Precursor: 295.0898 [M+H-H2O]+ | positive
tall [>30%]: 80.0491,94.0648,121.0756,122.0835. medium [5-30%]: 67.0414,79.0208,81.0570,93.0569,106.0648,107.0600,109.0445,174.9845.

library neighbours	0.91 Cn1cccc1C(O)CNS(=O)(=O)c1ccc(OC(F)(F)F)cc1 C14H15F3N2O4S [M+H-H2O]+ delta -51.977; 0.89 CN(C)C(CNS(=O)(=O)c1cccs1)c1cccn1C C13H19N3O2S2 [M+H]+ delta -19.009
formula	C14H17FN2O3S
fragments	122.0835 C7H10N2+, 94.0648 C6H8N+, 80.0491 C5H6N+
smiles	Cc1cc(F)ccc1S(=O)(=O)NCC(O)c1cccn1C
instrument	Orbitrap ID-X
collision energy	60% (normalized)
